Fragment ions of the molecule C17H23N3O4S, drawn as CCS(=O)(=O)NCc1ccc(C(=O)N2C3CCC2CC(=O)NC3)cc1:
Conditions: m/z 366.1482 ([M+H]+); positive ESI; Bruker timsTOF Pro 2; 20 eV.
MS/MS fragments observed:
#1 mz = 123.0922; i = 27
#2 mz = 226.0536; i = 59
#3 mz = 257.1291; i = 28
#4 mz = 324.1385; i = 45
#5 mz = 348.1385; i = 20
#6 mz = 366.1490; i = 100
Ion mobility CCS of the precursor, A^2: 178.0
